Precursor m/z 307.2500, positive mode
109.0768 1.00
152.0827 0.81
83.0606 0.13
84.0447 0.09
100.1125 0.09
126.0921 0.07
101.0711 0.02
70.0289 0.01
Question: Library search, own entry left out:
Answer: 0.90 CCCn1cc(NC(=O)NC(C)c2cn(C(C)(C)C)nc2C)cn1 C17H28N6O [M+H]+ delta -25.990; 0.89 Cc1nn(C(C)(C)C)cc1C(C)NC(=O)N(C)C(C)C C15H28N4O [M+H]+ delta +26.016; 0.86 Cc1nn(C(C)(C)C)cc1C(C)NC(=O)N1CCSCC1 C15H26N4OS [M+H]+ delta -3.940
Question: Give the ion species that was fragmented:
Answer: [M+H]+
Question: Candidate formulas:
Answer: C14H31FN4O2 (-1.2 ppm), C17H30N4O (+2.5 ppm), C16H35ClN2O (-3.5 ppm), C16H34O5 (+6.9 ppm); 7 CHNOPSFCl formulas within 10 ppm
Question: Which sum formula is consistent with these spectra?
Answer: C17H30N4O
Question: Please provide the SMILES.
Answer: CC(C)(C)n1cc(C(C)NC(=O)N(C(C)C)C2CC2)c(C)n1
Question: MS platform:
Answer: Bruker timsTOF Pro 2
Question: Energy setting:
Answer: 40 eV
Question: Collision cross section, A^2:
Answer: 180.4
